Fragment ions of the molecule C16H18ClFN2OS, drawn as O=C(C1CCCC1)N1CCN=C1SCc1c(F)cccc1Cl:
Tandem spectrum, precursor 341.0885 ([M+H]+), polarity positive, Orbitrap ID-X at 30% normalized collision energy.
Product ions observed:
69.0695: 6 = C5H9+; 143.0056: 19 = C7H5ClF+; 199.9784: 3; 245.0306: 100 = C10H11ClFN2S+
